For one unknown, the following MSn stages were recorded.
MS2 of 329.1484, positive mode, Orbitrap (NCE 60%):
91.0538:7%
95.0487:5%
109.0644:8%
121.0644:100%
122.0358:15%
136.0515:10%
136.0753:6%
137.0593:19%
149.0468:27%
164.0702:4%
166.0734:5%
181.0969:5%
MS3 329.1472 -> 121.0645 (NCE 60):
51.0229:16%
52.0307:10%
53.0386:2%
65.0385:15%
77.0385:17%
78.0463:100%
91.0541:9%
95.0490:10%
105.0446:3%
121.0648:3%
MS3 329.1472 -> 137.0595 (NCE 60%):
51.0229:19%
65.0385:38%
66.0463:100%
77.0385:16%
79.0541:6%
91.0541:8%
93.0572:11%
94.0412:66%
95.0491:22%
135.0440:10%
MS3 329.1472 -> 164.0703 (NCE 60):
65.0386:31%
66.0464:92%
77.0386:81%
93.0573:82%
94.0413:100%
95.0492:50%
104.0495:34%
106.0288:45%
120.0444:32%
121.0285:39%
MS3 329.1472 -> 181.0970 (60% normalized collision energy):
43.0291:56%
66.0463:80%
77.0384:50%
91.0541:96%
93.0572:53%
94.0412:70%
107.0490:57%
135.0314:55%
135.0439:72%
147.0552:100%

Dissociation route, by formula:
C18H21N2O4+ -(C10H12N2O3)-> C8H9O+
C18H21N2O4+ -(C10H12N2O2)-> C8H9O2+
C18H21N2O4+ -(C9H11NO2)-> C9H10NO2+
C18H21N2O4+ -(C9H8O2)-> C9H13N2O2+
Adduct	[M+H]+
Formula	C18H20N2O4
Smiles	COc1ccc(CC(=O)NN=Cc2cccc(OC)c2OC)cc1
Name	N'-(2,3-dimethoxybenzylidene)-2-(4-methoxyphenyl)acetohydrazide
